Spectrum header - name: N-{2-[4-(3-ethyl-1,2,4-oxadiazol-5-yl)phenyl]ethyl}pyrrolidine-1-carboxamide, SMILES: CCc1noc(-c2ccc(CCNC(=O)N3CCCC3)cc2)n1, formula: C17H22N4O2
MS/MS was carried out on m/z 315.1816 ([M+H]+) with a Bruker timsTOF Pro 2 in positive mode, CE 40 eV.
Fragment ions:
ms2 <- data.frame(mz = c(72.082, 77.040, 98.061, 103.055, 130.066, 131.050, 174.056, 201.103),
  intensity = c(29, 3, 29, 19, 3, 100, 8, 17),
  assignment = c("C4H10N+", "C6H5+", "C5H8NO+", "C8H7+", "C9H8N+", "C9H7O+", NA, "C12H13N2O+"))
